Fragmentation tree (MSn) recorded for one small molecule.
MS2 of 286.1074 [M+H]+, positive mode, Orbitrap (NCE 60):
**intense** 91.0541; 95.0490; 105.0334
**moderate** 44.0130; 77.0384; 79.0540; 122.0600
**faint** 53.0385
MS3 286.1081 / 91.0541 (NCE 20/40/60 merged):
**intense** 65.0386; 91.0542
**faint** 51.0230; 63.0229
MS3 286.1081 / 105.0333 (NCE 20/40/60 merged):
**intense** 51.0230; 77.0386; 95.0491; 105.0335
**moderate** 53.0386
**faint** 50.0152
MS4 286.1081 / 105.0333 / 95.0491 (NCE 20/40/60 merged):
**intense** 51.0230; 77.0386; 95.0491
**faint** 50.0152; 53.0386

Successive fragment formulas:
C16H16NO4+, minus C9H9NO4 gives C7H7+
C16H16NO4+, minus C9H11NO3 gives C7H5O+
formula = C16H15NO4
class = Benzoic acids and derivatives
smiles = c1ccc(C(NC(=O)c2ccccc2)C(O)C(=O)O)cc1
